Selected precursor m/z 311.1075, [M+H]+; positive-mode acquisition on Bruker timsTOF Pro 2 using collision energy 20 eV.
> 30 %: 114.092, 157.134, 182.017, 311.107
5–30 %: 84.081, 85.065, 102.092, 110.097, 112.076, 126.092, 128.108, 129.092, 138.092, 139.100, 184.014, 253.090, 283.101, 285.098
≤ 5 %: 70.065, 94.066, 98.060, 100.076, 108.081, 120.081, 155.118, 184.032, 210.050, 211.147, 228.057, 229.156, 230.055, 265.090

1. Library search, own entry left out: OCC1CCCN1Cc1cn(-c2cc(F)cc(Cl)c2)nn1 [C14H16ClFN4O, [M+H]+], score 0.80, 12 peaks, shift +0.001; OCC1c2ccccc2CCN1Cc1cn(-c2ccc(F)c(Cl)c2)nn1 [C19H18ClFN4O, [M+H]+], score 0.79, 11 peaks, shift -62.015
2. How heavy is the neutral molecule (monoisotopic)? 310.0997
3. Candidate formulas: C12H23O5PS (-0.5 ppm), C14H16ClFN4O (+1.8 ppm), C16H16F2O4 (-4.6 ppm), C7H10F4N10 (-7.7 ppm); 54 CHNOPSFCl formulas within 10 ppm
4. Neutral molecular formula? C14H16ClFN4O
5. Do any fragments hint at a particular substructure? 70.065 = pyrrolinium (proline/pyrrolidine immonium)
6. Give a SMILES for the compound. OCC1CCCN1Cc1cn(-c2ccc(F)c(Cl)c2)nn1
7. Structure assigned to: [(2S)-1-{[1-(3-chloro-4-fluorophenyl)-1H-1,2,3-triazol-4-yl]methyl}pyrrolidin-2-yl]methanol
